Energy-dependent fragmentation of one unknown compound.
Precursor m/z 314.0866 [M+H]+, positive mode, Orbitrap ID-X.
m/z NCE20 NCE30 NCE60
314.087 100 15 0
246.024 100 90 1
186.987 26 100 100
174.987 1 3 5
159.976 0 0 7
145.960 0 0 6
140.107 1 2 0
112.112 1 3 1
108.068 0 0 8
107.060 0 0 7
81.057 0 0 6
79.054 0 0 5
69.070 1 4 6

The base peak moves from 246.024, C8H13BrN3O+, at the lowest energy to 186.987, C6H8BrN2+, at the highest.
Fragments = 246.024 C8H13BrN3O+, 186.987 C6H8BrN2+
Formula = C13H20BrN3O
Smiles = Cc1nn(CC(=O)N(C)C2CCCC2)c(C)c1Br
